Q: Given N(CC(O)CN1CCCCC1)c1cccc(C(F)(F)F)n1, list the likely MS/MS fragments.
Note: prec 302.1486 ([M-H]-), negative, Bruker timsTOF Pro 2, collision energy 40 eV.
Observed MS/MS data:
#M/Z	Rel. Int. [%]
161.032	100
175.049	87
146.022	82
126.016	64
155.042	52
128.030	17
284.143	12
